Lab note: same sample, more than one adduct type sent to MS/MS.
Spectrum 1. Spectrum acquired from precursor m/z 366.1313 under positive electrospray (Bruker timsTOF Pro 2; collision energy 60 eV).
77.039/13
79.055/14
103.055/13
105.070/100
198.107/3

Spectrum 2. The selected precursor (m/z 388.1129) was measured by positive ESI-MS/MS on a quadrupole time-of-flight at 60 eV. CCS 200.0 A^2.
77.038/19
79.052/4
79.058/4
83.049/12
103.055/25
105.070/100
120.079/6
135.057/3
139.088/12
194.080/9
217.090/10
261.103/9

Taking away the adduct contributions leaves 365.1240 from 366.1313 as [M+H]+, 365.1237 from 388.1129 as [M+Na]+.
Based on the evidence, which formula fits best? C17H23N3O2S2
Exercise: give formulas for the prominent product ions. from the [M+Na]+ precursor, 105.070 C8H9+, 103.055 C8H7+, 77.038 C6H5+
2D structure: Cc1ccccc1CS(=O)(=O)Nc1nnc(CC2CCCCC2)s1
Exam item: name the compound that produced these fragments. N-[5-(cyclohexylmethyl)-1,3,4-thiadiazol-2-yl]-1-(2-methylphenyl)methanesulfonamide
